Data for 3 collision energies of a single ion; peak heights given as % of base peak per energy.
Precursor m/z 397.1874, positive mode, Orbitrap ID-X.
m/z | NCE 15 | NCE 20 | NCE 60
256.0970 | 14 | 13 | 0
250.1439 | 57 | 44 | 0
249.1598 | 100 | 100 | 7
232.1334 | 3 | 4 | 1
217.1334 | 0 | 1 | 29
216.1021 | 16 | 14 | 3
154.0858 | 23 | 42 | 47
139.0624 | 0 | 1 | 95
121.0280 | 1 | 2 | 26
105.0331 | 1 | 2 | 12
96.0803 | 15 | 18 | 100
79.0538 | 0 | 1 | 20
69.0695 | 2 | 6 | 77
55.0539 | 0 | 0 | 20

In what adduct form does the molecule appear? [M+H]+. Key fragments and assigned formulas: 250.1439 C14H20NO3+, 216.1021 C13H14NO2+, 154.0858 C8H12NO2+, 121.0280 C7H5O2+, 105.0331 C7H5O+, 96.0803 C6H10N+, 79.0538 C6H7+, 69.0695 C5H9+. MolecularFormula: C21H24N4O4. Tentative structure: COc1ccc(OC)c(NC(=O)CCCCCn2nnc3ccccc3c2=O)c1.
